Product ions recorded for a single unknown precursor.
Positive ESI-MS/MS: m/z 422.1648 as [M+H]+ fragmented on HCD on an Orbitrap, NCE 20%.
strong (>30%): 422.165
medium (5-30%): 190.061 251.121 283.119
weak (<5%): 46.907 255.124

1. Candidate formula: C22H23N5O2S
2. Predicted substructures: amide; thioether; benzene ring; pyridine; piperidine; pyrazole
3. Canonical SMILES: CSc1cccc(NC(=O)C2CCN(C(=O)c3cc(-c4ccncc4)n[nH]3)CC2)c1
4. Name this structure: N-[3-(METHYLSULFANYL)PHENYL]-1-[5-(PYRIDIN-4-YL)-1H-PYRAZOLE-3-CARBONYL]PIPERIDINE-4-CARBOXAMIDE
